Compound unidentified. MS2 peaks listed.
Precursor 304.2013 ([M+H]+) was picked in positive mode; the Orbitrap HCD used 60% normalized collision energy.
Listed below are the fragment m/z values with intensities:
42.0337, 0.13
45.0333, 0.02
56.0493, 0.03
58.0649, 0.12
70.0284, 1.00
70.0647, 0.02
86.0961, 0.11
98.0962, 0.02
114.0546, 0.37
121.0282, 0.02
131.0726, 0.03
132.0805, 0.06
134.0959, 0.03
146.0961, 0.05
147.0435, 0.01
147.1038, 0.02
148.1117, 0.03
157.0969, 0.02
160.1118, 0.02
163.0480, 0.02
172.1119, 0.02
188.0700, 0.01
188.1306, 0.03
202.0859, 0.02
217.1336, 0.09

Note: [M+H]+ assumed; M = 304.2013 - 1.0073 = 303.1940 Da.
Candidates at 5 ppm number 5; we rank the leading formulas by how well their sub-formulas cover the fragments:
C17H25N3O2 -2.2 ppm, 95%
C10H22FN9O +2.9 ppm, 71%
C12H26ClN7 +0.7 ppm, 22%
C10H25N9S -4.4 ppm, 22%
C12H25F4N3O +2.1 ppm, 11%
The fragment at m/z 114.0546 argues against C10H22FN9O, since only C17H25N3O2 gives a fit, namely C5H8NO2+.
Fragment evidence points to C17H25N3O2; deviation -2.2 ppm, 7 rings plus double bonds.
Annotated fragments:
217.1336 C13H17N2O+, loss of morpholine (C4H9NO)
188.1306 C12H16N2+, loss of C5H10NO2
148.1117 C10H14N+, loss of C7H12N2O2
146.0961 C10H12N+, loss of C7H14N2O2
132.0805 C9H10N+, loss of C8H16N2O2
114.0546 C5H8NO2+, loss of C12H18N2
70.0284 C3H4NO+, loss of C14H22N2O
58.0649 C3H8N+, loss of C14H18N2O2
42.0337 C2H4N+, loss of C15H22N2O2
Likely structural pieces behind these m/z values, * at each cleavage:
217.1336 *C(=O)N1CCN(c2ccc(C)cc2C)CC1
188.1306 *N1CCN(c2ccc(C)cc2C)CC1
114.0546 *C(=O)N1CCOCC1
Final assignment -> (4-(2,4-dimethylphenyl)piperazin-1-yl)(morpholino)methanone, C17H25N3O2, Cc1ccc(N2CCN(C(=O)N3CCOCC3)CC2)c(C)c1
